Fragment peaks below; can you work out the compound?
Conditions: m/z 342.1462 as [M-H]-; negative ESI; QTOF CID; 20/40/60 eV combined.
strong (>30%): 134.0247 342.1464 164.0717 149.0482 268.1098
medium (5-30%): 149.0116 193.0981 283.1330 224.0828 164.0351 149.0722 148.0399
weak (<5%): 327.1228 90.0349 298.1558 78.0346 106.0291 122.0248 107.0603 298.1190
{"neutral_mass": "343.1532", "precursor_ion": "C18H20N3O4-", "formula": "C18H21N3O4", "groups": "amide; methoxy; benzene ring; pyrazole", "smiles": "COc1ccc2c(c1)OCCN2C(=O)c1n[nH]c2c1CC(C)OC2C"}
